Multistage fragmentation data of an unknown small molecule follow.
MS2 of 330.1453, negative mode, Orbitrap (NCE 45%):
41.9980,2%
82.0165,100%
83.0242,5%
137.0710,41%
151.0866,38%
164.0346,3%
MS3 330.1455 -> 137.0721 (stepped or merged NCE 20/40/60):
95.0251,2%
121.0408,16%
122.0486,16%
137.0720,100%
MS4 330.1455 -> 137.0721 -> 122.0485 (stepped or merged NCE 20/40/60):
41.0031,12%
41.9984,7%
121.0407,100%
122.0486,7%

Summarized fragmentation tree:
C17H20N3O4- -(C10H11NO3)-> C7H9N2O- -(CH3)-> C6H6N2O-
The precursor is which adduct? [M-H]-
Which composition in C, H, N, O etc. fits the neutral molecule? C17H21N3O4
Write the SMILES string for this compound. c1(NC(=O)Cn2cnc(C(C)C)cc2=O)cc(OC)cc(OC)c1
